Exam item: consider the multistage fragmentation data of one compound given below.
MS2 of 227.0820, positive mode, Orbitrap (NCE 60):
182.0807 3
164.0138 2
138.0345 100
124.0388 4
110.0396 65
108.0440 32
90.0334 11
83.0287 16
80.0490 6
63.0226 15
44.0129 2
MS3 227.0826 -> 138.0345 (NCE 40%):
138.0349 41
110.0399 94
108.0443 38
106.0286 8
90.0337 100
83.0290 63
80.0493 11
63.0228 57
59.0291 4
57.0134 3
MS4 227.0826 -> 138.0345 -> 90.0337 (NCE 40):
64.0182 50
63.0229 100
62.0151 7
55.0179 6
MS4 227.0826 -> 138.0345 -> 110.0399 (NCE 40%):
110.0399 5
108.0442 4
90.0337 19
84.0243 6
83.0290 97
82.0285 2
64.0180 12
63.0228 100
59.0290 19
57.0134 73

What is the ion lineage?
C10H12FN2O3+ -(C3H7NO2)-> C7H5FNO+ -(CHFO)-> C6H4N+
C10H12FN2O3+ -(C3H7NO2)-> C7H5FNO+ -(CO)-> C6H5FN+
Note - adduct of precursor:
[M+H]+
Give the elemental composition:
C10H11FN2O3
Molecular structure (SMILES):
O=C(O)c1c(F)cccc1NC(=O)NCC
What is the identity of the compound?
2-[(ethylcarbamoyl)amino]-6-fluorobenzoic acid
